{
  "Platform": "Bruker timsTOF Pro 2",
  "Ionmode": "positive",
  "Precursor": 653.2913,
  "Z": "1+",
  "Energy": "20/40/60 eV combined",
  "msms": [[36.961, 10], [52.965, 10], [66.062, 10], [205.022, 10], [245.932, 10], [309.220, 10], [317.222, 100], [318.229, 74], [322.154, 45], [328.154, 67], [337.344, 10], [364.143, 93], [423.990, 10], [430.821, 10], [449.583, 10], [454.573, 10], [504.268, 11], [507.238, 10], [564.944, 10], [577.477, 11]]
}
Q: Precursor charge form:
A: [2M+H]+
Q: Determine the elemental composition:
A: C19H19FN2O2
Q: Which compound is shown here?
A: N-[3-(3-benzylazetidine-1-carbonyl)-4-fluorophenyl]acetamide
Q: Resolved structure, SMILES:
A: c1ccccc1CC1CN(C(=O)c2cc(NC(C)=O)ccc2F)C1
